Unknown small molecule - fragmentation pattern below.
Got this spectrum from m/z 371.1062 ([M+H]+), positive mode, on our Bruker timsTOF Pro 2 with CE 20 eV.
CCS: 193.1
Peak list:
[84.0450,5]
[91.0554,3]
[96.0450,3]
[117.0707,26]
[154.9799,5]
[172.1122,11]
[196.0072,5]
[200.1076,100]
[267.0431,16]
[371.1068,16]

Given [M+H]+, one obtains M = 371.1062 - 1.0073 = 370.0989 Da.
Note: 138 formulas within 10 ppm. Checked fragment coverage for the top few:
C19H18N2O4S +0.5 ppm, 100%
C17H20F2N2OS2 +1.1 ppm, 100%
C12H18N8O2S2 -1.3 ppm, 100%
C12H13ClF2N10 +2.2 ppm, 100%
Coverage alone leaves C19H18N2O4S and C12H18N8O2S2 tied. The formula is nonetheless C19H18N2O4S (+0.5 ppm, RDBE 12).
Candidate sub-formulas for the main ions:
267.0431 C11H11N2O4S+, loss of C8H8
200.1076 C13H14NO+, loss of C6H5NO3S
172.1122 C12H14N+, loss of C7H5NO4S
117.0707 C9H9+, loss of C10H10N2O4S
84.0450 C4H6NO+, loss of C15H13NO3S
Annotation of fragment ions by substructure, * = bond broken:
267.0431 *C(*)N1CC(NC(=O)c2ccc(C(=O)O)s2)CC1=O
200.1076 *C1CC(=O)N(C2CC2c2ccccc2)C1
117.0707 *C1CC1c1ccccc1
84.0450 *C1CC(=O)N(*)C1
Pretty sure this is O=C(O)c1ccc(C(=O)NC2CC(=O)N(C3CC3c3ccccc3)C2)s1 - formula checks out as C19H18N2O4S.
